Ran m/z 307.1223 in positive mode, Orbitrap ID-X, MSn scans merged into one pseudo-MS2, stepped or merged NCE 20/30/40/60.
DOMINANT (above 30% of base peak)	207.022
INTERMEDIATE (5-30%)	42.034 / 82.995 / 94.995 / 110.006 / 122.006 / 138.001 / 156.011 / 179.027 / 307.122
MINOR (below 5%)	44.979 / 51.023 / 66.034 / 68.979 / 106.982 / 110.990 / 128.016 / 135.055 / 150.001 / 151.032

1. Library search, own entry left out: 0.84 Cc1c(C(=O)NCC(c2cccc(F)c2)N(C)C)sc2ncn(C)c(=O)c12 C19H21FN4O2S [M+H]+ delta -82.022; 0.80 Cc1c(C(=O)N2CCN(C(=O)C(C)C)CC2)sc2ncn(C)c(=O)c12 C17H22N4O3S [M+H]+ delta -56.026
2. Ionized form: [M+H]+
3. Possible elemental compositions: C14H18N4O2S (-0.1 ppm), C22H14N2 (-2.2 ppm), C13H22O6S (+4.3 ppm), C9H13F3N8O (-4.6 ppm); 22 CHNOPSFCl formulas within 5 ppm
4. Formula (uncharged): C14H18N4O2S
5. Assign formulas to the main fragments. 207.022 C9H7N2O2S+, 179.027 C8H7N2OS+, 42.034 C2H4N+
6. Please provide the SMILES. Cc1c(C(=O)N2CCN(C)CC2)sc2ncn(C)c(=O)c12
